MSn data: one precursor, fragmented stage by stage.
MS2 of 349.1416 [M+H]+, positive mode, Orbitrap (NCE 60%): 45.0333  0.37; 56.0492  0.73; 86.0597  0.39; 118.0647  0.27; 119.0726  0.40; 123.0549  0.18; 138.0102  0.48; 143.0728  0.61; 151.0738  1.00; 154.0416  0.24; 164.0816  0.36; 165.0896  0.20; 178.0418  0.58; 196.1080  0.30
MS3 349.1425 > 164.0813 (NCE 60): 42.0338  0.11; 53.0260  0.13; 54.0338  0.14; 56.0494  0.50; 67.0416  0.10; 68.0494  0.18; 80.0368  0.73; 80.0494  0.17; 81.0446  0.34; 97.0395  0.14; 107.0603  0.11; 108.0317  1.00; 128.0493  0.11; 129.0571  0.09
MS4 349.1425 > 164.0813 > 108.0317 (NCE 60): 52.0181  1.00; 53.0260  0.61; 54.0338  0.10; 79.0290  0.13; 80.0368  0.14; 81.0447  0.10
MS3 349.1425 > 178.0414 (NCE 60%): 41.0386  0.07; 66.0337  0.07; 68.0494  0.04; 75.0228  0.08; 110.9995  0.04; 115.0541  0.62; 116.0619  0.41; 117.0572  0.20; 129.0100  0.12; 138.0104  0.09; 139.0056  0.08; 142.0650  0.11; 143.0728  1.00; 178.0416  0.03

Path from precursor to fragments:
C17H22ClN4O2+ -(C9H12ClNO)-> C8H10N3O+ -(C3H6N)-> C5H4N2O+
C17H22ClN4O2+ -(C7H13N3O2)-> C10H9ClN+
Based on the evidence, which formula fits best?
C17H21ClN4O2
Please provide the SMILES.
COCc1nc(OC)cc(N2CCN(c3cccc(Cl)c3)CC2)n1
